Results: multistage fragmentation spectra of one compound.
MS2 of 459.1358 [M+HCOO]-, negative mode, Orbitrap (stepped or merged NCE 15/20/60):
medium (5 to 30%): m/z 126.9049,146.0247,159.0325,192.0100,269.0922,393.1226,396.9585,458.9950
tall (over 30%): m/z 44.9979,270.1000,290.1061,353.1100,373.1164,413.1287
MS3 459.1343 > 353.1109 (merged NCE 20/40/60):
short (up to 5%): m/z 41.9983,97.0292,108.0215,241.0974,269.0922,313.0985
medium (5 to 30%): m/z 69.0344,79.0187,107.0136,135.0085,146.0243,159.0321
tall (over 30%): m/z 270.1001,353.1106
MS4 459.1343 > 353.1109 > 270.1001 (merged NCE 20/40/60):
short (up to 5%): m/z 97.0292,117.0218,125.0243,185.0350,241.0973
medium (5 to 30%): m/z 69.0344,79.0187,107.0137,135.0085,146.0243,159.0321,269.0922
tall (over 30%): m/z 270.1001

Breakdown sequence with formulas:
C18H21F6N2O5- -(CH5F3O2)-> C17H16F3N2O3-
Deduce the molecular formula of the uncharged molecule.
C17H20F6N2O3
Chemical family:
Benzoic acids and derivatives
Name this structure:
flecainide
Connectivity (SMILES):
O=C(NCC1CCCCN1)c1cc(OCC(F)(F)F)ccc1OCC(F)(F)F
